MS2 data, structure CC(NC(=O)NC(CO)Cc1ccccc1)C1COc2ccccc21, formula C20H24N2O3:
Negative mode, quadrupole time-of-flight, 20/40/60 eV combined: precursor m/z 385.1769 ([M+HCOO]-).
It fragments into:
339.172 | 1000 / 162.093 | 558 / 205.099 | 346 / 121.066 | 237 / 193.099 | 213 / 119.050 | 138 / 106.043 | 64 / 133.066 | 47 / 385.173 | 21
